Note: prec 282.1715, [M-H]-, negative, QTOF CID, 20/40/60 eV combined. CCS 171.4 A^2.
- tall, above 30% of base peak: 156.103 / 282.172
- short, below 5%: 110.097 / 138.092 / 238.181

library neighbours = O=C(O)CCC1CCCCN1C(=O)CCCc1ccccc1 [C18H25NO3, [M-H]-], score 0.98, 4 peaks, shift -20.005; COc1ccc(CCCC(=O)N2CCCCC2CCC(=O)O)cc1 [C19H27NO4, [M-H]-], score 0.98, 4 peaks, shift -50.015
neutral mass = 283.1784
formula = C15H25NO4
smiles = C1CCN(C(=O)CC2CCCCO2)C(CCC(=O)O)C1
